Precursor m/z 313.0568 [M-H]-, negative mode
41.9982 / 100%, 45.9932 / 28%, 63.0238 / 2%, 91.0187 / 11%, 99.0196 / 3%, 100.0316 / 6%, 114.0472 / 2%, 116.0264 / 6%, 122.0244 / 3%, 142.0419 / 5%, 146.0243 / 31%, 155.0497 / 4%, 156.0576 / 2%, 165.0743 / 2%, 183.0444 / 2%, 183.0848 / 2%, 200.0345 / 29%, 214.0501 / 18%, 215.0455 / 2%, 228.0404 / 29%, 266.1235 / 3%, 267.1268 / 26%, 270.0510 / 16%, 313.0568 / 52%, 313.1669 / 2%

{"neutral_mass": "314.0651", "candidate_formulas": "C14H10N4O5 (-3.3 ppm), C18H10N4S (+4.6 ppm), C9H14Cl2F2N6 (+5.0 ppm); 33 CHNOPSFCl formulas within 5 ppm", "formula": "C14H10N4O5", "neutral_losses": "CHNO (isocyanic acid) to 270.0510", "rdbe": "12", "class": "Azolidines / Imidazolidines", "smiles": "C(=NN1CC(=O)NC1=O)c1ccc(-c2ccc([N+](=O)[O-])cc2)o1", "name": "dantrolene", "instrument": "Orbitrap ID-X, MSn scans merged into one pseudo-MS2", "collision_energy": "stepped or merged NCE 20/30/40/60"}
